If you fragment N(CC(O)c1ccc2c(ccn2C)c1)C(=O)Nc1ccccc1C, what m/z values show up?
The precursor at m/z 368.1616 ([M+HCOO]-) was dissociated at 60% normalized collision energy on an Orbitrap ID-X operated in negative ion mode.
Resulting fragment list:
strong (>30%): 44.998
medium (5-30%): 41.998 [CNO-] 106.066 [C7H8N-]
